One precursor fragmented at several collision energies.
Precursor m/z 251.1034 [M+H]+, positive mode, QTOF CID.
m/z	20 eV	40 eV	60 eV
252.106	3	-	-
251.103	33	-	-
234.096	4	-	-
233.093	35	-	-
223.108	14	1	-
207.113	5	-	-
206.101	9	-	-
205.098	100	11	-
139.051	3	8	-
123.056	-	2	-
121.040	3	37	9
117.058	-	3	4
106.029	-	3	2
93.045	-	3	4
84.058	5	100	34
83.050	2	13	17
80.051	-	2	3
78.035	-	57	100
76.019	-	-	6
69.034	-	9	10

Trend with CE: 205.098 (C11H13N2O2+) dominant early, 78.035 (C5H4N+) dominant late.
Q: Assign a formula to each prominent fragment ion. 233.093 C12H13N2O3+; 223.108 C11H15N2O3+; 205.098 C11H13N2O2+; 121.040 C6H5N2O+; 84.058 C5H8O+; 83.050 C5H7O+; 78.035 C5H4N+; 69.034 C4H5O+
Which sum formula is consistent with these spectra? C12H14N2O4
Structural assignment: CC1(NC(=O)c2ccnc(C(=O)O)c2)CCOC1
